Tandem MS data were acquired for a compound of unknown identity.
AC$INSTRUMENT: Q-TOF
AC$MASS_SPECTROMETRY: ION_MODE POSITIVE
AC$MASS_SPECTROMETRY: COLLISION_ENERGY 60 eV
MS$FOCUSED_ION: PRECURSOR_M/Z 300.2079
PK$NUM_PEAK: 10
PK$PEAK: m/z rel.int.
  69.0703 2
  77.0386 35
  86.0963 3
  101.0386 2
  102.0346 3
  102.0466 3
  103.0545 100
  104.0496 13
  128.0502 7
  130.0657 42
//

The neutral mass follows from [M+H]+ as 300.2079 - 1.0073 = 299.2006 Da.
Within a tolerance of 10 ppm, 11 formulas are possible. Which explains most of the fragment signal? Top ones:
C15H26FN3O2 -0.9 ppm, 21%
C16H30NO2P -2.6 ppm, 21%
C18H25N3O +2.9 ppm, 100%
C11H22FN9 +8.0 ppm, 74%
C15H29N3OS -8.4 ppm, 19%
C18H25N3O is favoured by the fragmentation data (+2.9 ppm; RDBE 8).
Major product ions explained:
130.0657 C9H8N+, loss of C9H18N2O
128.0502 C9H6N+, loss of C9H20N2O
104.0496 C7H6N+, loss of C11H20N2O
103.0545 C8H7+, loss of C10H19N3O
77.0386 C6H5+, loss of C12H21N3O; phenyl
Pieces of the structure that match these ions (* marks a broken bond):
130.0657 *C(C)c1ccc(C#N)cc1
128.0502 *C(C)c1ccc(C#N)cc1
104.0496 *c1ccc(C#N)cc1
103.0545 *c1ccc(C(*)C)cc1
Final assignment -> 2-{[1-(4-cyanophenyl)ethyl](ethyl)amino}-N-cyclopentylacetamide, C18H25N3O, CCN(CC(=O)NC1CCCC1)C(C)c1ccc(C#N)cc1
Isomeric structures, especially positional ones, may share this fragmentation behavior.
